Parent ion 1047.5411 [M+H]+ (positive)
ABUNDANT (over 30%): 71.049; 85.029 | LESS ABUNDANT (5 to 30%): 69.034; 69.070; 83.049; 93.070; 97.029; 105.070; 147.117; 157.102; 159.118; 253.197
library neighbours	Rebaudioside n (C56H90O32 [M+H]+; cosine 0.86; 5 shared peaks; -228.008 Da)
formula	C51H82O22
diagnostic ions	69.070 = prenyl cation
smiles	CC1CCC2(OC1)OC1CC3C4CC=C5CC(OC6OC(CO)C(OC7OC(CO)C(O)C(OC8OC(CO)C(O)C(O)C8O)C7O)C(O)C6OC6OC(C)C(O)C(O)C6O)CCC5(C)C4CCC3(C)C1C2C
name	Zingiberen newsaponin
main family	Zygophyllaceae
instrument	Orbitrap ID-X
collision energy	NCE 60%
